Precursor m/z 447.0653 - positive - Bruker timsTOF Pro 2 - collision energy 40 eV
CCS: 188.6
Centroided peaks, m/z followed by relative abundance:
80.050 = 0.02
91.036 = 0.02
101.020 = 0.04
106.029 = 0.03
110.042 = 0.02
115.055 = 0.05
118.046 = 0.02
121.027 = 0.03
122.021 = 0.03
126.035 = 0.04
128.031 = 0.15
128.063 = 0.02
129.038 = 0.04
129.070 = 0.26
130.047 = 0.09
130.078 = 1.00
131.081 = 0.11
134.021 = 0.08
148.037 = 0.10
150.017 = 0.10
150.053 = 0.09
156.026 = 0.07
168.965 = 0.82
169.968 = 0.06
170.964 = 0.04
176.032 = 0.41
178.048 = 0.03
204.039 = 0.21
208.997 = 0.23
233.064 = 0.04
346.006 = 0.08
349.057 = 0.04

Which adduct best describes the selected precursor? [M+H]+
Give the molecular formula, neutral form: C17H18BrF3N4O2
Elucidated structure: O=C(NCC(CO)Cc1ccc(Br)cc1)c1nnn(C2CC2)c1C(F)(F)F
